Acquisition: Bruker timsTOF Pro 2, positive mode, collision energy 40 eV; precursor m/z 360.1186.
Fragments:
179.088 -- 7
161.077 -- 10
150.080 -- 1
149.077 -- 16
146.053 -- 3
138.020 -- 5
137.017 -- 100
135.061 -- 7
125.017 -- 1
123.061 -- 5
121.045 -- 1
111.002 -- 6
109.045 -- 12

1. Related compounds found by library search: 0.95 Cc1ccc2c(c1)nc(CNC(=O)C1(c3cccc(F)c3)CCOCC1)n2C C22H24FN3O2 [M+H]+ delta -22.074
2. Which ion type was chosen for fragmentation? [M+H]+
3. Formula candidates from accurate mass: C19H22NO2PS (+1.2 ppm), C9H20F2N7O2PS (+2.3 ppm), C18H18FN3O2S (+2.6 ppm), C10H22FN5O4S2 (+4.5 ppm), C15H14FN7O3 (-8.1 ppm); 93 CHNOPSFCl formulas within 10 ppm
4. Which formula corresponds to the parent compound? C18H18FN3O2S
5. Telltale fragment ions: 109.045 = fluorobenzyl
6. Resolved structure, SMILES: O=C(NCc1cn2ccsc2n1)C1(c2cccc(F)c2)CCOCC1
